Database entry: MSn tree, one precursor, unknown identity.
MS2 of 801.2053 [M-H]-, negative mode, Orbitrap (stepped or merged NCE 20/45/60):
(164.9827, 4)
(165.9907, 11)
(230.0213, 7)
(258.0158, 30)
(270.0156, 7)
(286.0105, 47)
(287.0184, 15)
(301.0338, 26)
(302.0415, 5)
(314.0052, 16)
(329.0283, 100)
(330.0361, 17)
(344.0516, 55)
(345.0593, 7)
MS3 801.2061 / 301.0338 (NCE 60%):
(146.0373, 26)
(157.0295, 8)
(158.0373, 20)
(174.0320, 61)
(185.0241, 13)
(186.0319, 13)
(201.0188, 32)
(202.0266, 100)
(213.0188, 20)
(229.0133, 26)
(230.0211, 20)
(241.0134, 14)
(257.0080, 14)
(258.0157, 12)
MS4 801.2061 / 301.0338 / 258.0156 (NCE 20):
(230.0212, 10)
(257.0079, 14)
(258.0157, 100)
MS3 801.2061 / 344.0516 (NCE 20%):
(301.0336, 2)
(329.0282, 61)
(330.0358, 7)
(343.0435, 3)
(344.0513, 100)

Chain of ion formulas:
C34H41O22-, minus C19H32O15 gives C15H9O7-, minus C2H3O gives C13H6O6-
C34H41O22-, minus C17H29O14 gives C17H12O8-
{"formula": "C34H42O22", "class": "Flavonoid glycosides", "smiles": "COc1cc(-c2oc3cc(O)c(OC)c(O)c3c(=O)c2OC2OC(COC3OC(CO)C(O)C(O)C3O)C(O)C(O)C2OC2OCC(O)(CO)C2O)ccc1O", "name": "3-O-[b-D-Apiofuranosyl-(1-2)-[b-D-glucopyranosyl-(", "reported_from": "Spinacia oleracea"}
